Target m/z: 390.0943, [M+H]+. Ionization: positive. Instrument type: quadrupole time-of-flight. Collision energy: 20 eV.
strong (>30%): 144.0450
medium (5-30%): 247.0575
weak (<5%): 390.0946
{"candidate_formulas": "C18H19N3O3S2 (+0.6 ppm), C12H16ClF4N5O3 (-1.9 ppm), C15H17F6NO2S (-3.6 ppm), C23H16FNO2S (-4.0 ppm), C16H10F3N7O2 (+5.7 ppm); 157 CHNOPSFCl formulas within 10 ppm", "formula": "C18H19N3O3S2", "smiles": "Cc1ccc(S(=O)(=O)N2CCN(C(=O)c3c[nH]c4ccccc34)CC2)s1"}
